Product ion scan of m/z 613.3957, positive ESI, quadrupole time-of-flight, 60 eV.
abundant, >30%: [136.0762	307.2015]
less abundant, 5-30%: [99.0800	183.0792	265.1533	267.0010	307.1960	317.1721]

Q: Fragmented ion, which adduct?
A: [2M+H]+
Q: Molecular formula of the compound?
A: C17H26N2O3
Q: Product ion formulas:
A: 307.2015 C17H27N2O3+, 265.1533 C14H21N2O3+, 136.0762 C8H10NO+, 99.0800 C6H11O+
Q: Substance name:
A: 7-ethyl-9-[2-(propan-2-yl)-1H-pyrrole-3-carbonyl]-2,6-dioxa-9-azaspiro[4.5]decane
Q: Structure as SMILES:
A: CCC1CN(C(=O)c2cc[nH]c2C(C)C)CC2(CCOC2)O1
